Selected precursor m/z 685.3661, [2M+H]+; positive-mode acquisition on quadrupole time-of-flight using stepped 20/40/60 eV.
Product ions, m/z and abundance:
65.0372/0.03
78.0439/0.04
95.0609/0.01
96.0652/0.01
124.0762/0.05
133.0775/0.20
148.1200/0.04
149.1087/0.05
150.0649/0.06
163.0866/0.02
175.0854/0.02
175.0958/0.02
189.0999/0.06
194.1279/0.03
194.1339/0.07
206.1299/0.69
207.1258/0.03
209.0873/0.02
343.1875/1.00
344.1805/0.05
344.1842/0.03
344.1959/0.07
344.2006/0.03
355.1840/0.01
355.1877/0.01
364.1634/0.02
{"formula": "C17H22N6O2", "smiles": "Cc1cc(C(=O)NCC2CCC(=O)N(C)C2c2cnn(C)c2)cnn1"}
